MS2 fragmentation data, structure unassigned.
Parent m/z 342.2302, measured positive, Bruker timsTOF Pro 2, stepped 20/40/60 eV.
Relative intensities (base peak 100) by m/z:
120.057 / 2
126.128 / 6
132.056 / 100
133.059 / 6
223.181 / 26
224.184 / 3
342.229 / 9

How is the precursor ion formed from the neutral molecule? [M+H]+. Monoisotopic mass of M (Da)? 341.2216. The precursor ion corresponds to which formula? C19H28N5O+. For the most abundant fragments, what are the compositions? 223.181 C13H23N2O+; 132.056 C7H6N3+; 126.128 C8H16N+. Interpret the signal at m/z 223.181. C13H23N2O+. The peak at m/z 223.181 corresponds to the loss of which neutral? C6H5N3. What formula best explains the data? C19H27N5O. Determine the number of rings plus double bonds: 9. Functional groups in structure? amide; tertiary amine; pyrrolidine; imidazole. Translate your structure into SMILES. O=C(NCC1CCCCC1)C1CCCN1Cc1cnc2cnccn12. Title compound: N-(cyclohexylmethyl)-1-({imidazo[1,2-a]pyrazin-3-yl}methyl)pyrrolidine-2-carboxamide.
